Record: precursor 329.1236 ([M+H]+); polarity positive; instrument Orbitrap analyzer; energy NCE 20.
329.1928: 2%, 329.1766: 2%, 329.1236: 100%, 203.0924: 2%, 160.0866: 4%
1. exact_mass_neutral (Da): 328.1172
2. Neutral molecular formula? C16H16N4O4
3. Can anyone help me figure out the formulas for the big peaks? 160.0866 C9H10N3+
4. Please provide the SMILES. COc1coc(C(=O)NCCCc2nnc3ccccn23)cc1=O
